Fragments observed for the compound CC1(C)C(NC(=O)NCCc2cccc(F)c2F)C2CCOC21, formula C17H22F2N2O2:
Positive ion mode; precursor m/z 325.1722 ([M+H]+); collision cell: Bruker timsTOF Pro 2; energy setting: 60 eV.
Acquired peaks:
DOMINANT, > 30 %: 77.039 [C6H5+], 79.054 [C6H7+], 83.049 [C5H7O+], 91.055, 95.086 [C7H11+], 101.039, 121.046, 141.052 [C8H7F2+].
CCS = 169.9
